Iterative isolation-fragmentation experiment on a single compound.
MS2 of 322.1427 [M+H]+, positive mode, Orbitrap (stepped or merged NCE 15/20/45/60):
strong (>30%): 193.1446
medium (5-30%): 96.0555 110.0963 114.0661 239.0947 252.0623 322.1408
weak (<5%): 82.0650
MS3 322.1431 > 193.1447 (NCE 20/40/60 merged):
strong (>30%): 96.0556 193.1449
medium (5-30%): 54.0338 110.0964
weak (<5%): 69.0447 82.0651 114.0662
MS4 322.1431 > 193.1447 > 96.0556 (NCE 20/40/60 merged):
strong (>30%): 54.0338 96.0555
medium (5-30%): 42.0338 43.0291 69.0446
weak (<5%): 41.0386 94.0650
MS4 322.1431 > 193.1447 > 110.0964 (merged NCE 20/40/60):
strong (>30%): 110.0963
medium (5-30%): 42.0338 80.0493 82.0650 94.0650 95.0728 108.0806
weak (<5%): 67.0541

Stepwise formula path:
C15H21ClN5O+ -(C5H4ClNO)-> C10H17N4+ -(C6H11N)-> C4H6N3+
C15H21ClN5O+ -(C5H4ClNO)-> C10H17N4+ -(C3H5N3)-> C7H12N+
Q: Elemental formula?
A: C15H20ClN5O
Q: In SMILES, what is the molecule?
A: Cn1ncnc1CN1CCC(COc2ccncc2Cl)CC1
